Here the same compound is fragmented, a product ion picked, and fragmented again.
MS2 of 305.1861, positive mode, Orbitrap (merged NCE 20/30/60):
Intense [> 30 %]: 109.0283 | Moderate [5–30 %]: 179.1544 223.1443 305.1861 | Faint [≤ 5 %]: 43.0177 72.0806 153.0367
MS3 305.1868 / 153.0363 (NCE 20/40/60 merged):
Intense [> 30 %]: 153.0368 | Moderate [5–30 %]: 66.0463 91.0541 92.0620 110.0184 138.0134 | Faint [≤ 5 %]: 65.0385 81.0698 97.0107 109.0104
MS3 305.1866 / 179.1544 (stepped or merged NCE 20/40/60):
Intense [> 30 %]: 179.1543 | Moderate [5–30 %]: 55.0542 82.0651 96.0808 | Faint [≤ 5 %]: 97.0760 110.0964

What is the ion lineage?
C17H25N2O3+, minus C6H6O3 gives C11H19N2+
adduct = [M+H]+
formula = C17H24N2O3
smiles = Cc1occc1C(=O)N1CCC(CC(=O)N2CCCC2)CC1
